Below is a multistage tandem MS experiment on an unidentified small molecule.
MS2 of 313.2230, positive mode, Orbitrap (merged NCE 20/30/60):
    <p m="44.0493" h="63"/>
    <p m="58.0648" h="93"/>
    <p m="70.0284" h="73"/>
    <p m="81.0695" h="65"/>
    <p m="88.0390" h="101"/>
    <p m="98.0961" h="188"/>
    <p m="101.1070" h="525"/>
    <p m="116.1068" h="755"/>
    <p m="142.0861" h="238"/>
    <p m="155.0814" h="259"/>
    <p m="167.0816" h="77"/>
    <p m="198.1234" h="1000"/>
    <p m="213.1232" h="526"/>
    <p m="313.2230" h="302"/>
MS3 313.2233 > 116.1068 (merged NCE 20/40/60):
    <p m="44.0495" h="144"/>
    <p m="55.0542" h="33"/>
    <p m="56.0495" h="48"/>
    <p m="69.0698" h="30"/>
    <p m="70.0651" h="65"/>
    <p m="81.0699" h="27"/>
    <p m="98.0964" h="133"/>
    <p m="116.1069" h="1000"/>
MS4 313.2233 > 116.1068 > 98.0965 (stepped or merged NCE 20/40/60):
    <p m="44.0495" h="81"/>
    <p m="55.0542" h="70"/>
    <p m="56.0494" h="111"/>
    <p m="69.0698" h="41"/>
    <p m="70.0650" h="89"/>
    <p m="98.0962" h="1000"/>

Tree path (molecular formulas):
C15H29N4O3+ -(C9H15N3O2)-> C6H14NO+ -(H2O)-> C6H12N+
Adduct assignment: [M+H]+
What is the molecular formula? C15H28N4O3
Write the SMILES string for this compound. CN1CCN(C(=O)CCNC(=O)N2CCCC(CO)C2)CC1
